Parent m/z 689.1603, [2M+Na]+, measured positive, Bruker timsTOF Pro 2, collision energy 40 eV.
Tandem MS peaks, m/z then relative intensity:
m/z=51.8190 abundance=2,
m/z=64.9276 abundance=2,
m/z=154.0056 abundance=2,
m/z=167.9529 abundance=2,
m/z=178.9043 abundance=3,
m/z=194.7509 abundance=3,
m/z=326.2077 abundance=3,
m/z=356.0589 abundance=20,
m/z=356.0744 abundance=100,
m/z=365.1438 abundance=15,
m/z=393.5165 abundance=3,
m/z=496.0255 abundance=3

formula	C14H17F2NO4S
groups	alcohol, sulfonamide, benzene ring, piperidine
name	[1-(2,3-dihydro-1-benzofuran-7-sulfonyl)-4,4-difluoropiperidin-3-yl]methanol
smiles	O=S(=O)(c1cccc2c1OCC2)N1CCC(F)(F)C(CO)C1
